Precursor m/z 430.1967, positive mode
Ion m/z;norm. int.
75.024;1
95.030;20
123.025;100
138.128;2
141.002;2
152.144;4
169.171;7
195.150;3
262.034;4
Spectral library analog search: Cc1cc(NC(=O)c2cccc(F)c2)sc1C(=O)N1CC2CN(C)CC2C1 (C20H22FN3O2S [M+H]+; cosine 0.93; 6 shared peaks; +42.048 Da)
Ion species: [M+H]+
Formulas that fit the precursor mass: C23H28FN3O2S (+1.9 ppm), C15H33ClN5O5P (-3.2 ppm), C19H28FN3O7 (-4.0 ppm), C20H24FN7O3 (-7.1 ppm), C19H31N3O6S (-9.2 ppm); 127 CHNOPSFCl formulas within 10 ppm
Composition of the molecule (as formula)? C23H28FN3O2S
What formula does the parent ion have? C23H29FN3O2S+
What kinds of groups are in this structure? amide, tertiary amine, benzene ring, piperidine, pyrrolidine, thiophene, aryl fluoride
Molecule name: 3-fluoro-N-{4-methyl-5-[3-(1-methylpiperidin-4-yl)pyrrolidine-1-carbonyl]thiophen-2-yl}benzamide
What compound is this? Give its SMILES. Cc1cc(NC(=O)c2cccc(F)c2)sc1C(=O)N1CCC(C2CCN(C)CC2)C1
Instrument: Bruker timsTOF Pro 2
CE: 60 eV
Collision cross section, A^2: 201.8
